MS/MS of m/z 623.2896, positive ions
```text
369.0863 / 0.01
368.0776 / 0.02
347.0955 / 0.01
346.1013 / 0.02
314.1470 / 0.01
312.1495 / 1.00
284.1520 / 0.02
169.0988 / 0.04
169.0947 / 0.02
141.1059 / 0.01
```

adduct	[2M+H]+
formula	C13H21N5O2S
instrument	Bruker timsTOF Pro 2
collision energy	20 eV
ccs	244.7
